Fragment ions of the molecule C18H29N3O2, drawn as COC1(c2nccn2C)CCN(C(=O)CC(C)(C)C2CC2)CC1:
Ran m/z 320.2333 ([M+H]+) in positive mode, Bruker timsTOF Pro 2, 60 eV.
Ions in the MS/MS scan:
81.045 <2> | 82.066 <6> | 83.061 <12> | 83.086 <3> | 95.061 <5> | 96.068 <4> | 107.061 <5> | 109.077 <8> | 119.061 <8> | 120.069 <35> | 123.092 <10> | 133.076 <8> | 135.092 <100>
Ion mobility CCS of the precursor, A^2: 175.9
